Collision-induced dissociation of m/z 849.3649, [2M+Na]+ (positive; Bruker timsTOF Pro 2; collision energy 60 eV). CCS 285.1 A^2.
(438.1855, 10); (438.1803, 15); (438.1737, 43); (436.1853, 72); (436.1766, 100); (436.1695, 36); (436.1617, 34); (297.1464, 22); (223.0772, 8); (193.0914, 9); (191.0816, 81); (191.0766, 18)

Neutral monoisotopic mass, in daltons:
413.1870
State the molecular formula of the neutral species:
C23H28ClN3O2
Give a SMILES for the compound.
O=C(CN(c1ccccc1)C(C)c1ccc(Cl)cc1)NC1CCN(C(C)=O)CC1
